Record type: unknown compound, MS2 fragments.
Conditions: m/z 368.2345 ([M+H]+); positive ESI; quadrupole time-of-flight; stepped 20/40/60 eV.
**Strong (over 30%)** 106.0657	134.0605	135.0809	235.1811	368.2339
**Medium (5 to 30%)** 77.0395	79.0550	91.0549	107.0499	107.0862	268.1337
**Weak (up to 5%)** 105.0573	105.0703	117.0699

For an [M+H]+ ion, the uncharged species has mass 368.2345 - 1.0073 = 367.2272 Da.
Taking C22H29N3O2 from the 31 candidates at 10 ppm (+3.4 ppm error, RDBE 10).
Annotated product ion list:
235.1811 C14H23N2O+, loss of C8H7NO
135.0809 C9H11O+, loss of C13H19N3O
134.0605 C8H8NO+, loss of C14H22N2O
107.0862 C8H11+, loss of C14H19N3O2
107.0499 C7H7O+, loss of C15H23N3O
106.0657 C7H8N+, loss of C15H22N2O2
91.0549 C7H7+, loss of C15H23N3O2; benzyl/tropylium
79.0550 C6H7+, loss of C16H23N3O2
77.0395 C6H5+, loss of C16H25N3O2; phenyl
Answer: C22H29N3O2, CCOc1ccccc1CN1CCN(C(=O)c2cc[nH]c2C2CC2)C(C)C1
